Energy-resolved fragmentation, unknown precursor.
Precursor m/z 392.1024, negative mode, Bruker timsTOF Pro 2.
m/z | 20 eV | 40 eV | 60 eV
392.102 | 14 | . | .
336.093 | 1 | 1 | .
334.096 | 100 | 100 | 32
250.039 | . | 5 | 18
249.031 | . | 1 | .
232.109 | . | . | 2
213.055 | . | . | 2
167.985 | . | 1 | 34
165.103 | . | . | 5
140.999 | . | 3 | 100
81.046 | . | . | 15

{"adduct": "[M-H]-", "formula": "C18H20ClN3O5", "smiles": "Cc1c(C(=O)Nc2ccc(OCC(=O)O)c(Cl)c2)cnn1C1CCOCC1", "name": "2-{2-chloro-4-[5-methyl-1-(oxan-4-yl)-1H-pyrazole-4-amido]phenoxy}acetic acid"}
